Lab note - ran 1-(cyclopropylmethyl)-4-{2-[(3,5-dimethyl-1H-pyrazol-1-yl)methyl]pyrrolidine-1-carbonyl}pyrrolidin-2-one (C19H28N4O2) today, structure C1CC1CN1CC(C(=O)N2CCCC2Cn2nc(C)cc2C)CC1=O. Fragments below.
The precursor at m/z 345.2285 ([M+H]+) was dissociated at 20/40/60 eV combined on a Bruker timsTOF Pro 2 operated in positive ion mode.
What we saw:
m/z  相対強度  帰属
84.081  0.217  C5H10N+
138.092  1.000  C8H12NO+
166.087  0.031  C9H12NO2+
195.113  0.037  C10H15N2O2+
249.160  0.514  C14H21N2O2+
262.155  0.039  C14H20N3O2+
345.229  0.576  C19H29N4O2+
CCS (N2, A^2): 182.5
